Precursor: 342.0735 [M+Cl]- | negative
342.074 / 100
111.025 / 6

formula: C16H18FNO2S
groups: amide, alcohol, benzene ring, thiophene, aryl fluoride
smiles: CC(O)(CNC(=O)Cc1ccc(F)cc1)Cc1ccsc1
instrument: Orbitrap ID-X
collision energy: stepped or merged NCE 15/20/60
